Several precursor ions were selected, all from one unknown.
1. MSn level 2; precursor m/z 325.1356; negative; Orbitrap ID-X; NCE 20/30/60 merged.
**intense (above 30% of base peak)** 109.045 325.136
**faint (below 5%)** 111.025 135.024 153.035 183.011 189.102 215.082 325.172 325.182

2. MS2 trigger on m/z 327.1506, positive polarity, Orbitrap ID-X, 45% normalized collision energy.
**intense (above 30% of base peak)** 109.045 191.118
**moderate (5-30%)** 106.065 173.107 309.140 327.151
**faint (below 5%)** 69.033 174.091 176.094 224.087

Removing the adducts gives 326.1429 from 325.1356 as [M-H]-, 326.1433 from 327.1506 as [M+H]+.
Molecular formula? C19H19FN2O2
Which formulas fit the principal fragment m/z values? from the [M-H]- precursor, 215.082 C12H11N2O2-, 109.045 C7H6F-
Name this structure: 2-(4-fluorophenyl)-N-[4-methyl-3-(2-oxopyrrolidin-1-yl)phenyl]acetamide
Connectivity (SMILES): C1(=O)CCCN1c1cc(NC(=O)Cc2ccc(F)cc2)ccc1C
